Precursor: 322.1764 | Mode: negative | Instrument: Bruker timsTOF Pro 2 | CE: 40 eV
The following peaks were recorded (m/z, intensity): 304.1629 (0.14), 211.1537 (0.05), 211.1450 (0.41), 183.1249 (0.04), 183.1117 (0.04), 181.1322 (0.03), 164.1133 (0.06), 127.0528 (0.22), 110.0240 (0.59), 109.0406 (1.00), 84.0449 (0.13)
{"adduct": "[M-H]-", "candidate_formulas": "C16H25N3O4 (-2.6 ppm), C19H24F3N (-7.5 ppm), C7H21F4N9O (+9.8 ppm); 24 CHNOPSFCl formulas within 10 ppm", "formula": "C16H25N3O4", "precursor_ion": "C16H24N3O4-", "neutral_losses": "H2O (water) to 304.1629", "groups": "amide", "smiles": "N(CC1(CCNC(=O)C2CC2C(N)=O)CC1)C(=O)C1CCCO1"}
